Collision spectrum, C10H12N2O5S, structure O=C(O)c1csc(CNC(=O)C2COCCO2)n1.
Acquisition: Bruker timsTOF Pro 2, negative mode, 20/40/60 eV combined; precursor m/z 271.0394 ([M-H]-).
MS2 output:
[113.018,999]|[117.034,54]|[119.026,55]|[119.050,51]|[140.988,148]|[154.050,39]|[165.013,62]|[186.020,79]|[186.024,58]|[186.028,50]|[227.049,879]
CCS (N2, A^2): 170.5
